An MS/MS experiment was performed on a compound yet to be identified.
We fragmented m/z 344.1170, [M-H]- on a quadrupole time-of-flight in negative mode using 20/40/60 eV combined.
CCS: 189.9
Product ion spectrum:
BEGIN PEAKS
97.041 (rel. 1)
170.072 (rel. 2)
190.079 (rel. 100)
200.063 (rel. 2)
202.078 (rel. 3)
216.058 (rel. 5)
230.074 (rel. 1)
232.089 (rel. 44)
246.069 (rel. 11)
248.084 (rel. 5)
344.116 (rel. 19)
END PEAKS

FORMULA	C16H16FN5O3
SMILES	O=C(COCc1nc(C)no1)Nc1cc(-c2cc(C)ccc2F)n[nH]1
NAME	N-[3-(2-fluoro-5-methylphenyl)-1H-pyrazol-5-yl]-2-[(3-methyl-1,2,4-oxadiazol-5-yl)methoxy]acetamide
